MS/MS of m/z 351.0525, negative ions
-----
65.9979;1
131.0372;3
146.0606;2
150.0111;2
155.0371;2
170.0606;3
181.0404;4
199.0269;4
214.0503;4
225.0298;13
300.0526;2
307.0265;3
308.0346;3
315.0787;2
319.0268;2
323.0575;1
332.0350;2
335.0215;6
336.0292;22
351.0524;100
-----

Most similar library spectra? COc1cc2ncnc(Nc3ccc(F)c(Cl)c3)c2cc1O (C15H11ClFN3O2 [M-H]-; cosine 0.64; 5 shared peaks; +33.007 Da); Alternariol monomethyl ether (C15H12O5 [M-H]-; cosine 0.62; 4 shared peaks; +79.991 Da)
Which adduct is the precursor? [M-H]-
Which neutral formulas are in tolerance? C8H15ClF2N4O7 (+0.1 ppm), C15H17ClF3O2P (-2.6 ppm), C9H11ClF2N8O3 (-3.7 ppm), C10H23ClFN2O2PS2 (-3.8 ppm), C19H13ClN2O3 (-4.8 ppm); 72 CHNOPSFCl formulas within 5 ppm
Formula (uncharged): C19H13ClN2O3
Structure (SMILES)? Cn1c2c(c3cc(O)ccc31)C(=O)C(Nc1ccc(Cl)cc1)=CC2=O
Name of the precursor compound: Antifungal agent 1
MS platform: Orbitrap ID-X
Which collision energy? stepped or merged NCE 20/45/60
